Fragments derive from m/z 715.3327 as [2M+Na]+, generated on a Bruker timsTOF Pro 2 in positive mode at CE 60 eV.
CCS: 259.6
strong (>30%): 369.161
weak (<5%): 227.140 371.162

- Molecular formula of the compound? C19H26N2O2S
- What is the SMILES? O=C(c1sccc1C1CC1)N1CCC(C(=O)N2CCCCC2)CC1
- What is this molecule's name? 1-(3-cyclopropylthiophene-2-carbonyl)-4-(piperidine-1-carbonyl)piperidine
